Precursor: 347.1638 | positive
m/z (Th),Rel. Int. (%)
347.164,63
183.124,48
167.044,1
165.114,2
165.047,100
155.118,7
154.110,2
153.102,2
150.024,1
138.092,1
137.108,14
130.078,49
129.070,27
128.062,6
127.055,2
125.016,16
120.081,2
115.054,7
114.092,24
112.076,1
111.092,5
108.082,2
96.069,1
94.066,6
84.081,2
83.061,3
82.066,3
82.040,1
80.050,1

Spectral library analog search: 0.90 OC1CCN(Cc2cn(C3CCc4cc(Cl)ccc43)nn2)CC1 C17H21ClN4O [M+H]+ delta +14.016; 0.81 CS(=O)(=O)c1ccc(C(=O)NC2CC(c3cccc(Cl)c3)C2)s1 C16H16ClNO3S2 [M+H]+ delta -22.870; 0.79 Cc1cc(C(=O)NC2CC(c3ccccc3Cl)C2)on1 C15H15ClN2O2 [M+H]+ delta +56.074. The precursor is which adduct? [M+H]+. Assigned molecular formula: C18H23ClN4O. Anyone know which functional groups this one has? alcohol, tertiary amine, benzene ring, piperidine, aryl chloride. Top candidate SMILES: OC1CCN(Cc2cn(C3CCCc4ccc(Cl)cc43)nn2)CC1. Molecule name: 1-({1-[(1S)-7-chloro-1,2,3,4-tetrahydronaphthalen-1-yl]-1H-1,2,3-triazol-4-yl}methyl)piperidin-4-ol. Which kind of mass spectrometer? Bruker timsTOF Pro 2. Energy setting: stepped 20/40/60 eV. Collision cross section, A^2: 189.7.
